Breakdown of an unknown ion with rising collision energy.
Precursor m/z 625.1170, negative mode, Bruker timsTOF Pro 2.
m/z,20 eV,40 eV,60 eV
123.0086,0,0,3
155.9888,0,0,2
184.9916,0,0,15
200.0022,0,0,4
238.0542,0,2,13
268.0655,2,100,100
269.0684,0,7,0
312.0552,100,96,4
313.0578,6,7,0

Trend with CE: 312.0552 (C13H14NO6S-) dominant early, 268.0655 (C12H14NO4S-) dominant late.
- Ionized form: [2M-H]-
- Empirical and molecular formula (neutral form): C13H15NO6S
- Give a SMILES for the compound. CC1CN(S(=O)(=O)c2cccc3c2OCO3)CC1C(=O)O
